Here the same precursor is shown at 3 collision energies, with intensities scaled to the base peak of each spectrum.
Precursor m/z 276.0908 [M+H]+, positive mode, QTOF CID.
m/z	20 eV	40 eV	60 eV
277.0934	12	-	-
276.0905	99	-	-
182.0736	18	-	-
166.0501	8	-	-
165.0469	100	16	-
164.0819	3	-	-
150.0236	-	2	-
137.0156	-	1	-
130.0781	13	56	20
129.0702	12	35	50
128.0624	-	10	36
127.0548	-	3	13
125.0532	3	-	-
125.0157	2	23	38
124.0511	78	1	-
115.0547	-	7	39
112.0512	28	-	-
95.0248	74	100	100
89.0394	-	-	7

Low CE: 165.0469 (C10H10Cl+) most intense. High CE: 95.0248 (C4H3N2O+) most intense.
FRAGMENTS: 182.0736 C10H13ClN+, 165.0469 C10H10Cl+, 130.0781 C10H10+, 129.0702 C10H9+, 128.0624 C10H8+, 127.0548 C10H7+, 125.0157 C7H6Cl+, 124.0511 C5H6N3O+
FORMULA: C14H14ClN3O
SMILES: O=C(c1cc[nH]n1)N1CCCC1c1ccccc1Cl
NAME: 3-[2-(2-chlorophenyl)pyrrolidine-1-carbonyl]-1H-pyrazole
